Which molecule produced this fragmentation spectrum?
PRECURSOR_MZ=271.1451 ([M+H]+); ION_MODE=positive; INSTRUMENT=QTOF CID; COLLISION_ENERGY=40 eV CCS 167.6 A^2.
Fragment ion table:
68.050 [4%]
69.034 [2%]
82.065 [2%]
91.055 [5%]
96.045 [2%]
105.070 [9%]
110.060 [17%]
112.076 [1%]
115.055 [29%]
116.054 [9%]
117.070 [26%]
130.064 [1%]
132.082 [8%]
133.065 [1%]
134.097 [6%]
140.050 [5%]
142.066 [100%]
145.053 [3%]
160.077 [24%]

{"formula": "C16H18N2O2", "smiles": "Cc1noc(C)c1CC(=O)N1CCc2ccccc2C1"}
